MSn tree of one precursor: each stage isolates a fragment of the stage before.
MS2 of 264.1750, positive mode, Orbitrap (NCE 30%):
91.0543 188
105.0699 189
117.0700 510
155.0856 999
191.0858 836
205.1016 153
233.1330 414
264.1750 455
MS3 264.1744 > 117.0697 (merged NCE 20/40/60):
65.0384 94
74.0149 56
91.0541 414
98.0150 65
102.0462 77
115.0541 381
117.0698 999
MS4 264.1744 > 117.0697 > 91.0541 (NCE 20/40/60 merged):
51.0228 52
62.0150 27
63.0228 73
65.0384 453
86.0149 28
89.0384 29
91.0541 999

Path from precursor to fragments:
C19H22N+ -(C10H13N)-> C9H9+ -(C2H2)-> C7H7+
{"adduct": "[M+H]+", "formula": "C19H21N", "smiles": "c1ccc2c(c1)C(CCCNC)c1ccccc1C=C2", "name": "protriptyline"}
